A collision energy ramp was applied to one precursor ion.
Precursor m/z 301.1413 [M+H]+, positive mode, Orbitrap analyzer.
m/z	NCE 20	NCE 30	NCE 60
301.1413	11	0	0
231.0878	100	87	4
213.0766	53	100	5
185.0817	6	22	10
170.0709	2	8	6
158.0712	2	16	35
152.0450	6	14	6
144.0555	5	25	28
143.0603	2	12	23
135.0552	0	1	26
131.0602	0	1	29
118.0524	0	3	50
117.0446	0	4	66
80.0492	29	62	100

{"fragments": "143.0603 C9H7N2+; 80.0492 C5H6N+", "formula": "C14H16N6O2", "smiles": "CC(C)OC(=O)C1=C(C)Nc2nnnn2C1c1cccnc1", "name": "isopropyl 5-methyl-7-(3-pyridinyl)-4,7-dihydrotetraazolo[1,5-a]pyrimidine-6-carboxylate"}
